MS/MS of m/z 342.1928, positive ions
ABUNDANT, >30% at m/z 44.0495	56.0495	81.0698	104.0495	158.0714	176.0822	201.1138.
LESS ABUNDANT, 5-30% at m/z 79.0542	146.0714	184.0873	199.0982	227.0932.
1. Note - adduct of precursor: [M+H]+
2. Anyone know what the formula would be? C18H23N5O2
3. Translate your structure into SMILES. O=C(NC1CCC(O)CC1)N1CCn2c(nnc2-c2ccccc2)C1
4. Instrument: Orbitrap ID-X
5. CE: 60% (normalized)
